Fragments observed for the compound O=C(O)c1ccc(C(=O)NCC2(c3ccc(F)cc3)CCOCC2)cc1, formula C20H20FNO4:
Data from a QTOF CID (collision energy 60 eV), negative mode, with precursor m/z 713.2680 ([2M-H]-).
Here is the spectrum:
- 149.0775|7 C10H10F-
- 179.0880|18 C11H12FO-
- 312.1405|100 C19H19FNO2-
